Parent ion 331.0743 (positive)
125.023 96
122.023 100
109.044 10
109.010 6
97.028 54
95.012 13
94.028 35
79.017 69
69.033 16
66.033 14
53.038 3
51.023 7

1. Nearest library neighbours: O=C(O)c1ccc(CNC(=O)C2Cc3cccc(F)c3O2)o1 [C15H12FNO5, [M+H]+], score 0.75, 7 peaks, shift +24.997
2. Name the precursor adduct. [M+NH4]+
3. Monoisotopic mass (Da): 313.0420
4. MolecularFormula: C13H12FNO5S
5. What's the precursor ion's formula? C13H16FN2O5S+
6. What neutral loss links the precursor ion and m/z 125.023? C7H11FN2O2S
7. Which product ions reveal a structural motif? 109.044 = fluorobenzyl
8. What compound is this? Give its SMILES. Cc1cc(F)ccc1S(=O)(=O)NCc1ccc(C(=O)O)o1
9. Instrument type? Orbitrap ID-X
10. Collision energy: 60% (normalized)
